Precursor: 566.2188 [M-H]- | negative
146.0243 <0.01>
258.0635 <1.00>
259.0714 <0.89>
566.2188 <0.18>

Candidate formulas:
C24H39FNO11P (+2.8 ppm), C32H30FN5O4 (-3.7 ppm), C21H37F4N3O8S (+4.1 ppm); 214 CHNOPSFCl formulas within 5 ppm
Elemental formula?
C32H30FN5O4
Write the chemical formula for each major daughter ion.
259.0714 C13H11N2O4-
What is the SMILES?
c1cc(COc2cccc3c2CN(C2CCC(=O)NC2=O)C3=O)ccc1CN1CCN(c2ccc(C#N)cc2F)CC1
Q: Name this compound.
Mezigdomide
Instrument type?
Orbitrap ID-X
Energy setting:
NCE 20%
